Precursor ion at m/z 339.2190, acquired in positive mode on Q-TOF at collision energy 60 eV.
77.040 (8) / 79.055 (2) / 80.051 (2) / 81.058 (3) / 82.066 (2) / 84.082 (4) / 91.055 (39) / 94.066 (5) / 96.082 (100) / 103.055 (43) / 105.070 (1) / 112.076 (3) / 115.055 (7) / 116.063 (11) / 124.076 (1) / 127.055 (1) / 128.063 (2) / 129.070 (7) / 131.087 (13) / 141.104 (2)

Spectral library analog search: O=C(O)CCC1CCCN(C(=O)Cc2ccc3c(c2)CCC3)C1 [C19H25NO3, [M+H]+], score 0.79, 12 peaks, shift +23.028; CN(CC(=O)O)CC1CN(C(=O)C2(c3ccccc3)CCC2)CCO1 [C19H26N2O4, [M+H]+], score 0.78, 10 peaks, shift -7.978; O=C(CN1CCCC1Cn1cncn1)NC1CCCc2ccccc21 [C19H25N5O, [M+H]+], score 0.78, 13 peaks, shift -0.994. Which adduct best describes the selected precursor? [M+H]+. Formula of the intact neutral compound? C20H26N4O. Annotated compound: N-[(1-phenylcyclopropyl)methyl]-2-{2-[(1H-pyrazol-1-yl)methyl]pyrrolidin-1-yl}acetamide. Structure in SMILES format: O=C(CN1CCCC1Cn1cccn1)NCC1(c2ccccc2)CC1.
